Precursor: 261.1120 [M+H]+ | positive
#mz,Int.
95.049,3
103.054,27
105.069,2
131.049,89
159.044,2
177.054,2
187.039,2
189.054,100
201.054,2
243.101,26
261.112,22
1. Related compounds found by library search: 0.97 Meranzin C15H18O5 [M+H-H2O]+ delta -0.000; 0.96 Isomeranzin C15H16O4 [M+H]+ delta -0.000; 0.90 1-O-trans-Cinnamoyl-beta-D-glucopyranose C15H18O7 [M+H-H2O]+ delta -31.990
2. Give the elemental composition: C15H16O4
3. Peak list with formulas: 243.101 C15H15O3+; 189.054 C11H9O3+; 131.049 C9H7O+; 103.054 C8H7+
4. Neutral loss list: H2O (water) to 243.101
5. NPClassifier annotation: Shikimates and Phenylpropanoids / Coumarins
6. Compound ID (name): Meranzin
7. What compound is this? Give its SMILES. COc1ccc2ccc(=O)oc2c1CC1OC1(C)C
8. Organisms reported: Murraya gleniei, Murraya paniculata and others
9. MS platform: Orbitrap ID-X
10. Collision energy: stepped or merged NCE 15/20/60
